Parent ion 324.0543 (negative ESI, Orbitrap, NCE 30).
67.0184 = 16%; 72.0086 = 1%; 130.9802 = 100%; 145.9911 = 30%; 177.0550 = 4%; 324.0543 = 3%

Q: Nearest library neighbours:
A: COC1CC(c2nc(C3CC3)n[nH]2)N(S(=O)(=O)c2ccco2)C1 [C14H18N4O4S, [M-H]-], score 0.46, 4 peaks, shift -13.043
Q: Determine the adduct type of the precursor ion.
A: [M-H]-
Q: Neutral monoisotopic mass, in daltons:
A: 325.0620
Q: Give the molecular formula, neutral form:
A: C14H15NO6S
Q: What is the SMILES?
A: COc1cccc(CC(NS(=O)(=O)c2ccoc2)C(=O)O)c1
